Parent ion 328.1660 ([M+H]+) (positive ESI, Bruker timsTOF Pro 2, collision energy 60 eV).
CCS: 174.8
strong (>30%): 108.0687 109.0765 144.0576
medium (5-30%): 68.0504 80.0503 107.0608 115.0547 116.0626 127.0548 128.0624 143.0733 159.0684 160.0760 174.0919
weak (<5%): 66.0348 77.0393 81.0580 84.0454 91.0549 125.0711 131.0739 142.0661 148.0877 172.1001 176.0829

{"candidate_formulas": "C18H21N3O3 (+1.3 ppm), C13H24F3N3OS (-1.5 ppm), C13H22ClN7O (+3.9 ppm), C12H26ClN3O5 (+8.0 ppm), C11H26N3O6P (+8.6 ppm); 36 CHNOPSFCl formulas within 10 ppm", "formula": "C18H21N3O3", "precursor_ion": "C18H22N3O3+", "fragments": "144.0576 C8H6N3+, 127.0548 C10H7+, 116.0626 C9H8+, 115.0547 C9H7+, 109.0765 C6H9N2+, 108.0687 C6H8N2+, 107.0608 C6H7N2+, 68.0504 C4H6N+", "groups": "amide; alcohol; methoxy; benzene ring; pyrrolidine; pyrimidine", "smiles": "COc1cccc(C2CC(O)CN2C(=O)c2cc(C)nc(C)n2)c1"}
